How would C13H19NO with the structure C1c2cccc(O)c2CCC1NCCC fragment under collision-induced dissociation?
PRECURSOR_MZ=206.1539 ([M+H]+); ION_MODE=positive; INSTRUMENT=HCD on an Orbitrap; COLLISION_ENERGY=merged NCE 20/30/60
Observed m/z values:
s > 30 %	147.080, 206.154
m 5–30 %	91.054, 107.049, 119.085, 132.057, 60.080
w ≤ 5 %	117.069
